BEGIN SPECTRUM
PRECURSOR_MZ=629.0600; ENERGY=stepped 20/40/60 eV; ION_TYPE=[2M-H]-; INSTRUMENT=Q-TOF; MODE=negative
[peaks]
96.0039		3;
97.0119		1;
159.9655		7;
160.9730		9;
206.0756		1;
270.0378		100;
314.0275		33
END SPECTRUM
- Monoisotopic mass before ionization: 315.0347
- Determine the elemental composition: C11H13N3O4S2
- Which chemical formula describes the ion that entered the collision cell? C22H25N6O8S4-
- Structure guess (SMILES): Cc1sc(C(=O)O)cc1S(=O)(=O)N(C)c1cnn(C)c1
- Name: 5-methyl-4-[methyl(1-methyl-1H-pyrazol-4-yl)sulfamoyl]thiophene-2-carboxylic acid
